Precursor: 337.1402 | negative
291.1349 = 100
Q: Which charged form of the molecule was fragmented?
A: [M+HCOO]-
Q: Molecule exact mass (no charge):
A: 292.1423
Q: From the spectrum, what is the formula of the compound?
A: C15H20N2O4
Q: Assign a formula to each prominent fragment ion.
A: 291.1349 C15H19N2O4-
Q: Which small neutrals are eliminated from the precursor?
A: CH2O2 (formic acid from the adduct) to 291.1349
Q: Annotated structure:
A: CC1CC(NC(=O)NCc2cccc(C(=O)O)c2)C(C)O1
Q: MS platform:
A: Orbitrap ID-X
Q: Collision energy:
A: NCE 15%
